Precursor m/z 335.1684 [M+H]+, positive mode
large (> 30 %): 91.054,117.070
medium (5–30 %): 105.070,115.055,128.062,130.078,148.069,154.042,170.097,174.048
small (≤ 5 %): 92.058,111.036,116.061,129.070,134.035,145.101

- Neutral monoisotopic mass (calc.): 334.1605
- Which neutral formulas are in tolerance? C17H20F2N4O (+1.8 ppm), C19H26O3S (+2.6 ppm), C15H26O8 (-4.9 ppm), C16H30O3S2 (-7.5 ppm), C11H25ClF2N4O3 (+8.4 ppm); 39 CHNOPSFCl formulas within 10 ppm
- Molecular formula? C17H20F2N4O
- For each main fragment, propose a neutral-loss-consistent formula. 174.048 C6H6F2N3O+; 117.070 C9H9+; 91.054 C7H7+
- Neutral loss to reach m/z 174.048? C11H15N
- Deduced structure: C1CC(Cc2ccccc2)N(C(=O)Nc2ccn(CC(F)F)n2)C1
- Which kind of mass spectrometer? Bruker timsTOF Pro 2
- Energy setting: 60 eV
- Collision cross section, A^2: 172.3
